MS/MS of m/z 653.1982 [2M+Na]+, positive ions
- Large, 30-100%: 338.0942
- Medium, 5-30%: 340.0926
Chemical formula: C16H17N3O2S
Instrument: Bruker timsTOF Pro 2
Energy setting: stepped 20/40/60 eV
Collision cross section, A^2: 252.3
